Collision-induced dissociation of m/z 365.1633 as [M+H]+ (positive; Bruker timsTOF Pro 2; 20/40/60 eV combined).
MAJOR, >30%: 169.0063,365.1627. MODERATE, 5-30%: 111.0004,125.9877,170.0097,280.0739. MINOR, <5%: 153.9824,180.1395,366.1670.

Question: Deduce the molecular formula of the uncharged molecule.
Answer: C19H25ClN2O3
Question: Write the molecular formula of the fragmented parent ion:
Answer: C19H26ClN2O3+
Question: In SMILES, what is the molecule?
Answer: COc1cc(Cl)ccc1C(=O)NC1CCC(C(=O)N2CCCCC2)C1
Question: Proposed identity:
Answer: 4-chloro-2-methoxy-N-[(1S,3R)-3-(piperidine-1-carbonyl)cyclopentyl]benzamide
